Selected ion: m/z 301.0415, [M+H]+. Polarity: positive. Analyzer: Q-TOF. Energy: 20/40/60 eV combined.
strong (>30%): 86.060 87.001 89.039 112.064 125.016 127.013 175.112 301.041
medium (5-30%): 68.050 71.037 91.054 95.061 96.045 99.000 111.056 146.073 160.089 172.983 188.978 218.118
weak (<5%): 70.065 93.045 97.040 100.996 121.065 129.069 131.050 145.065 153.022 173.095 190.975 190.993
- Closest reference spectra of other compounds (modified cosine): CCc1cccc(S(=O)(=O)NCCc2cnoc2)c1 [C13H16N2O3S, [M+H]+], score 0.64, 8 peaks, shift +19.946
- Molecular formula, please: C12H13ClN2O3S
- Which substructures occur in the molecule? sulfonamide; benzene ring; aryl chloride
- SMILES: Cc1ccc(S(=O)(=O)Nc2onc(C)c2C)cc1Cl
